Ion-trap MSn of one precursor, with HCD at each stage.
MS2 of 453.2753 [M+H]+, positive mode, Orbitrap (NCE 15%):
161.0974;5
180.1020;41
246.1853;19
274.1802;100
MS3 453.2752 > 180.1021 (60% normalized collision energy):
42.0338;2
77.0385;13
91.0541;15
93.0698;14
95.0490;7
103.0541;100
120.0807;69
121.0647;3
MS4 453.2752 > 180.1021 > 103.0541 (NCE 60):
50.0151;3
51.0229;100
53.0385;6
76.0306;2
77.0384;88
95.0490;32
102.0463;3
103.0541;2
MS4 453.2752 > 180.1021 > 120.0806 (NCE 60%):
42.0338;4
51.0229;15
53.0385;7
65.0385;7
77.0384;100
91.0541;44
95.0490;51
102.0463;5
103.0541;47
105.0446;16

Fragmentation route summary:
C27H37N2O4+ -(C17H23NO2)-> C10H14NO2+ -(C2H7NO2)-> C8H7+
C27H37N2O4+ -(C17H23NO2)-> C10H14NO2+ -(C2H4O2)-> C8H10N+
Which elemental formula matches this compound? C27H36N2O4
Structure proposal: O(C)C(=O)C(Cc1ccccc1)NC(=O)C(CC(C)C)NC(=O)c1ccc(C(C)(C)C)cc1
